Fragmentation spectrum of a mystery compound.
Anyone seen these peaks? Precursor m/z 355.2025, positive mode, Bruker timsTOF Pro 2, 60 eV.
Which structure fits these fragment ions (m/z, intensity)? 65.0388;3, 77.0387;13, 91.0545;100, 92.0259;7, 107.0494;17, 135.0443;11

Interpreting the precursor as [M+H]+ gives M = 355.2025 - 1.0073, i.e. 354.1952 Da.
43 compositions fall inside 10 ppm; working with C21H26N2O3 (+2.5 ppm; RDBE 10).
Product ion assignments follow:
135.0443 C8H7O2+, loss of C13H20N2O; methylenedioxybenzyl or methoxybenzoyl
107.0494 C7H7O+, loss of C14H20N2O2
92.0259 C6H4O+, loss of C15H23N2O2
91.0545 C7H7+, loss of C14H20N2O3; benzyl/tropylium
77.0387 C6H5+, loss of C15H22N2O3; phenyl
Cleaved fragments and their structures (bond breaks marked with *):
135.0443 *C(=O)c1cccc(OC)c1
107.0494 *c1cccc(OC)c1
92.0259 *Oc1cccc(*)c1
91.0545 *Cc1ccccc1
Match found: C21H26N2O3 / COc1cccc(C(=O)N(C)CC2(O)CCN(Cc3ccccc3)C2)c1
Why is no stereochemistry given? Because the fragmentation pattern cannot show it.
